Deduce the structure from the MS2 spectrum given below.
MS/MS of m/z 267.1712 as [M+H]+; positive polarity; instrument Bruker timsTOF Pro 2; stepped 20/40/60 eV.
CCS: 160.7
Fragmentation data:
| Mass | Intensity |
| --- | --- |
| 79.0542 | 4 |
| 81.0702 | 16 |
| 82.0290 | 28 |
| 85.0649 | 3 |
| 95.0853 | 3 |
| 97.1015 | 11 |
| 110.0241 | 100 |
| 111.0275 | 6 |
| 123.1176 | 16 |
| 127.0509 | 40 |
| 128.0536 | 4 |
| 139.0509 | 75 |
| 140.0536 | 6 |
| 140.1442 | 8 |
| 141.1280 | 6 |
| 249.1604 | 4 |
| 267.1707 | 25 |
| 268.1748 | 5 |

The [M+H]+ assignment implies a neutral mass of 267.1712 - 1.0073 = 266.1639 Da.
Formula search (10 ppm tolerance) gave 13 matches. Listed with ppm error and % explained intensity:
C14H22N2O3 +3.3 ppm, 93%
C12H24F2N2S +4.1 ppm, 16%
C12H19FN6 -6.0 ppm, 17%
C9H23ClN6O +6.5 ppm, 61%
Highest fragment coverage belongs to C14H22N2O3, which deviates by +3.3 ppm and has RDBE 5.
The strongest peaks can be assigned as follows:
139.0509 C6H7N2O2+, loss of C8H16O
127.0509 C5H7N2O2+, loss of C9H16O
110.0241 C5H4NO2+, loss of C9H19NO
82.0290 C4H4NO+, loss of C10H19NO2
81.0702 C6H9+, loss of C8H14N2O3
All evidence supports C14H22N2O3 with the connectivity CC(C)(C)C1OCCC1CNC(=O)Cc1ccon1.
